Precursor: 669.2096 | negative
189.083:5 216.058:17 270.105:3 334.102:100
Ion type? [2M-H]-. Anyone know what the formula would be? C16H15F2N3O3. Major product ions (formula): 216.058 C11H7FN3O-. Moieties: carboxylic acid, amide, benzene ring, pyrrolidine, pyrazole, aryl fluoride. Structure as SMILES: Cn1cc(C(=O)N2CCC(C(=O)O)C2)c(-c2ccc(F)cc2F)n1. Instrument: Bruker timsTOF Pro 2. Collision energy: 40 eV. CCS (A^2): 244.1.
